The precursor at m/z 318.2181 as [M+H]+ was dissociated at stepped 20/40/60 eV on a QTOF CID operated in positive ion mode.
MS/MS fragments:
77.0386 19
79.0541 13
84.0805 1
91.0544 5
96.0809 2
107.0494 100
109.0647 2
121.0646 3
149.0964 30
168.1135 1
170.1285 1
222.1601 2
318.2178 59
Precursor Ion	C18H28N3O2+
Diagnostic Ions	91.0544 = benzyl/tropylium, 77.0386 = phenyl
Formula	C18H27N3O2
Rdbe	7
Name	1-(1-{[2-(propan-2-yloxy)phenyl]methyl}piperidin-3-yl)imidazolidin-2-one
Smiles	CC(C)Oc1ccccc1CN1CCCC(N2CCNC2=O)C1
